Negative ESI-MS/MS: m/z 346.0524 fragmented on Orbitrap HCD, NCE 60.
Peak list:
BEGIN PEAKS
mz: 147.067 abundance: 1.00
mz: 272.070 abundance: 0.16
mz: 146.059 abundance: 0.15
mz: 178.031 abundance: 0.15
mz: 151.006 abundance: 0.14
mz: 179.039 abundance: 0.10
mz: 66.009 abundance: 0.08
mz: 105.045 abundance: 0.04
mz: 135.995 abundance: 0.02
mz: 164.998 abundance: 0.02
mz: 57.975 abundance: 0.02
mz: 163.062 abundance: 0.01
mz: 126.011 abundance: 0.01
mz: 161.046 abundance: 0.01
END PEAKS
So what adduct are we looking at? [M-H]-
Which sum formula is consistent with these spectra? C15H14ClN5OS
Inferred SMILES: Cc1cc(C)n2nc(SCC(=O)Nc3ccc(Cl)cc3)nc2n1
